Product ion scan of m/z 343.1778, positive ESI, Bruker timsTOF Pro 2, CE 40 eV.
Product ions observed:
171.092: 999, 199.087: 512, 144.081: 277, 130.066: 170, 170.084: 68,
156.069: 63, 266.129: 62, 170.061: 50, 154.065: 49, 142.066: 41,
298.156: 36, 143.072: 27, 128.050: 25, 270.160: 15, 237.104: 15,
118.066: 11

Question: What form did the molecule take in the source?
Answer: [M+H]+
Question: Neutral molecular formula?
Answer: C18H22N4O3
Question: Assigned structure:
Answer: n1c(N(C)C)cc(C(=O)N2CC(OC)CC2C(N)=O)c2ccccc12
